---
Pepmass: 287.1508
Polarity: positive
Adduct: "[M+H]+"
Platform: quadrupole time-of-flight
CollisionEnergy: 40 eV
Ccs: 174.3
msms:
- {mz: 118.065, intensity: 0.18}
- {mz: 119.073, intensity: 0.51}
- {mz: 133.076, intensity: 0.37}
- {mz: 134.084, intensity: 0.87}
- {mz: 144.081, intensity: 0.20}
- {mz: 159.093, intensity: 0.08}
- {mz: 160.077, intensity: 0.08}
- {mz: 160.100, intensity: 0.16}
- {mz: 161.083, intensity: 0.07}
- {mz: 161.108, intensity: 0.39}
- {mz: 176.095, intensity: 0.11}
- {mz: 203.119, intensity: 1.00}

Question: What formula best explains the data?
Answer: C15H18N4O2
Question: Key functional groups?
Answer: amide; aniline nitrogen; benzene ring
Question: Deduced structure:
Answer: CC(=O)N1CCc2cc(NC(C)c3nc(C)no3)ccc21
